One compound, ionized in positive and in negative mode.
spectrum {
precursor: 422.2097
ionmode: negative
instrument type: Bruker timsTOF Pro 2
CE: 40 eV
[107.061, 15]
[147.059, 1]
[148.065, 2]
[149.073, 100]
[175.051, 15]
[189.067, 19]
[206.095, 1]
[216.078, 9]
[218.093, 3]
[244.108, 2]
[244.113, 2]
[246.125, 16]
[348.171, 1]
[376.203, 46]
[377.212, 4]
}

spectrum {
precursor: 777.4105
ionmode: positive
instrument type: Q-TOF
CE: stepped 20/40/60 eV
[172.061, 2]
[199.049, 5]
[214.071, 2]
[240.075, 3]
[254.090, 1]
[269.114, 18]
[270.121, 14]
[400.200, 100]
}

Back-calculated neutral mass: 377.2115 from 422.2097 as [M+HCOO]-, 377.2106 from 777.4105 as [2M+Na]+.
formula: C23H27N3O2
fragments: from the [M+HCOO]- precursor, 376.203 C23H26N3O2-; 246.125 C13H16N3O2-; 189.067 C10H9N2O2-; 175.051 C9H7N2O2-; 149.073 C8H9N2O-
smiles: O=C(CN(C1CC1)C1CCCc2ccccc21)Nc1cccc(NC(C)=O)c1
name: 2-[cyclopropyl(1,2,3,4-tetrahydronaphthalen-1-yl)amino]-N-(3-acetamidophenyl)acetamide
